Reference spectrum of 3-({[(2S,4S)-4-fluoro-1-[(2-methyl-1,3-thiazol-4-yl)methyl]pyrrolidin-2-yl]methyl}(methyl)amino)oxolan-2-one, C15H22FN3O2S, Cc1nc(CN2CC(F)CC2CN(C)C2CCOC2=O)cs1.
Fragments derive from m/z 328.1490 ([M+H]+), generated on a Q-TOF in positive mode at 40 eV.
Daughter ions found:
+++ (> 30 %): 112.0220 213.0864
++ (5–30 %): 70.9953
+ (≤ 5 %): 193.0803 215.0827
CCS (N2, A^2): 169.9
